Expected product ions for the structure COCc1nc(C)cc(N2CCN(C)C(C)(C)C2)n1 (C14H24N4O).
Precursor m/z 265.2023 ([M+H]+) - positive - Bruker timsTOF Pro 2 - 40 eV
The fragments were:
| m/z | rel. int. | ion |
|---|---|---|
| 148.089 | 11 | C8H10N3+ |
| 149.095 | 8 |  |
| 180.114 | 15 | C9H14N3O+ |
| 202.134 | 40 | C12H16N3+ |
| 203.142 | 33 |  |
| 208.145 | 16 | C11H18N3O+ |
| 234.160 | 100 | C13H20N3O+ |
CCS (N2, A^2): 165.6
